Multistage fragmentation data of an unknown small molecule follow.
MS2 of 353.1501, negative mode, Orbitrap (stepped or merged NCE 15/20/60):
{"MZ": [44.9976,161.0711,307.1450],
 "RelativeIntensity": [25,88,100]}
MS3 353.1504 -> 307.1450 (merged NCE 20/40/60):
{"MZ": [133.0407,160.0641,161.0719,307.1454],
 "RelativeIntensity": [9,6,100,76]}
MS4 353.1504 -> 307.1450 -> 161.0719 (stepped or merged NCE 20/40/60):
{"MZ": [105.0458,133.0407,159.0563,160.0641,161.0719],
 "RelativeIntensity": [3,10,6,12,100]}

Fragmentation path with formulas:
C20H21N2O4- -(CH2O2)-> C19H19N2O2- -(C10H10O)-> C9H9N2O-
- Which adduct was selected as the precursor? [M+HCOO]-
- Predicted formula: C19H20N2O2
- Library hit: N-(2-oxo-1,2,3,4-tetrahydroquinolin-6-yl)-4-phenylbutanamide
- Best-matching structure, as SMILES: c1cccc(CCCC(=O)Nc2ccc3c(c2)CCC(=O)N3)c1
